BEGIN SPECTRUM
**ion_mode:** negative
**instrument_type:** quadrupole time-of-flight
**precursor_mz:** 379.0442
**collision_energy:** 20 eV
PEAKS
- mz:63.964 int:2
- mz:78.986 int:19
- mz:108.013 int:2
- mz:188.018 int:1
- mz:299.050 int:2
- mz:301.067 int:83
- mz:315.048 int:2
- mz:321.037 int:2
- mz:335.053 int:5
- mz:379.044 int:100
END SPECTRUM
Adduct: [M-H]-
Formula: C13H17FN2O6S2
Groups: carboxylic acid; amide; sulfonamide; morpholine; thiophene; aryl fluoride
Smiles: CS(=O)(=O)N(CC(=O)O)CC1CN(C(=O)c2ccc(F)s2)CCO1
